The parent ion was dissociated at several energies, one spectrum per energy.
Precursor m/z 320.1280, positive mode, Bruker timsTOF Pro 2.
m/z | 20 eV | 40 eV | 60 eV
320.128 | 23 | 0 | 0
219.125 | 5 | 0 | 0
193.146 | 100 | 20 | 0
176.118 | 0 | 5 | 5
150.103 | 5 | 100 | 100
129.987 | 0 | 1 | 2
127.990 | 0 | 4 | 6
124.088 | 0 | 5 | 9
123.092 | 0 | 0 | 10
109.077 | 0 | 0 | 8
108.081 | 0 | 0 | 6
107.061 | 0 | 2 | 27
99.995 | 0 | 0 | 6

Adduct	[M+H]+
Fragments	193.146 C10H17N4+; 107.061 C6H7N2+
Formula	C15H18ClN5O
Smiles	Cc1cc(C)nc(N2CCN(C(=O)c3cc(Cl)c[nH]3)CC2)n1
Name	2-[4-(4-chloro-1H-pyrrole-2-carbonyl)piperazin-1-yl]-4,6-dimethylpyrimidine
